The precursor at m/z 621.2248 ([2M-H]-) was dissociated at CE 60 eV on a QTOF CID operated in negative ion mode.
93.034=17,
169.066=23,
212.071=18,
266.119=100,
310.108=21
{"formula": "C18H17NO4", "fragments": "310.108 C18H16NO4-; 266.119 C17H16NO2-; 212.071 C13H10NO2-; 169.066 C12H9O-; 93.034 C6H5O-", "name": "1-(3-phenoxybenzoyl)pyrrolidine-3-carboxylic acid", "smiles": "O=C(O)C1CCN(C(=O)c2cccc(Oc3ccccc3)c2)C1"}
